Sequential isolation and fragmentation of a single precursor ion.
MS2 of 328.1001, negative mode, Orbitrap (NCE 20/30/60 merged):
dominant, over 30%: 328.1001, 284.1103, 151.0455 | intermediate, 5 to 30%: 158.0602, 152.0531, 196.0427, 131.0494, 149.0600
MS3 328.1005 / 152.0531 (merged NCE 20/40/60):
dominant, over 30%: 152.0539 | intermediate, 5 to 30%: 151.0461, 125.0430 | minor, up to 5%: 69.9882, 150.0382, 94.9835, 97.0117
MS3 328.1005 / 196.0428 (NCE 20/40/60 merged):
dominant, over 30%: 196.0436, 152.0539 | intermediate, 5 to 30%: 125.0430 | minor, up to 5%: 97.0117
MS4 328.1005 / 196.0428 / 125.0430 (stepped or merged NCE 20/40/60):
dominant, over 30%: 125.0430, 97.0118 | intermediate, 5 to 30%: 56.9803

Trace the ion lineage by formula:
C18H18NO3S-, minus C10H8O3 gives C8H10NS-
C18H18NO3S-, minus C9H8O gives C9H10NO2S-, minus C2HNO2 gives C7H9S-
- How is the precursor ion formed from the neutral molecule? [M-H]-
- Elemental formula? C18H19NO3S
- Output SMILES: O=C(CCc1ccccc1)Nc1sc2c(c1C(=O)O)CCCC2
- Identified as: 2-[(3-phenylpropanoyl)amino]-4,5,6,7-tetrahydro-1-benzothiophene-3-carboxylic acid
